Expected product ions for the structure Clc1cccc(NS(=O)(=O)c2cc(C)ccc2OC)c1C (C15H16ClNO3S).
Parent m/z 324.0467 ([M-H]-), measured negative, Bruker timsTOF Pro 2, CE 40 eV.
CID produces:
masses <- c(106.043, 119.050, 122.037, 139.019, 185.023, 185.027, 244.053)
heights <- c(36, 9, 100, 57, 11, 24, 73)
CCS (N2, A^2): 171.1
